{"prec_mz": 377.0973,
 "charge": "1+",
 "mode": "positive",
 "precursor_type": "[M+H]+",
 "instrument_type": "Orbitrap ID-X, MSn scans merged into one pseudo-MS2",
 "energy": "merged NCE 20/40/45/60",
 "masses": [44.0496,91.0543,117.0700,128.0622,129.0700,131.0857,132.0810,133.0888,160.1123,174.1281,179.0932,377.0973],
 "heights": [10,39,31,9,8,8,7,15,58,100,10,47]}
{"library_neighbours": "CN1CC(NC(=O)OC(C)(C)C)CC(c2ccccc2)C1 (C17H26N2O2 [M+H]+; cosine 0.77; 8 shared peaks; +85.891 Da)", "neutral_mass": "376.0899", "formula": "C17H21BrN4O", "fragments": "174.1281 C12H16N+; 160.1123 C11H14N+; 133.0888 C9H11N+; 117.0700 C9H9+; 91.0543 C7H7+", "diagnostic_ions": "91.0543 = benzyl/tropylium", "rdbe": "9", "class": "Phenylpiperidines", "smiles": "CN1CC(Nc2cnn(C)c(=O)c2Br)CC(c2ccccc2)C1"}
